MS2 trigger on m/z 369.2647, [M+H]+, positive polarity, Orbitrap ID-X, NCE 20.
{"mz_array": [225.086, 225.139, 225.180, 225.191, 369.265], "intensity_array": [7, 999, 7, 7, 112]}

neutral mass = 368.2576
candidate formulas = C22H32N4O (-0.5 ppm), C19H33FN4O2 (-3.6 ppm), C15H29FN10 (+3.7 ppm); 11 CHNOPSFCl formulas within 5 ppm
formula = C22H32N4O
smiles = OC(CNCc1cc2ccccc2nc1N1CCCCC1)CN1CCCC1
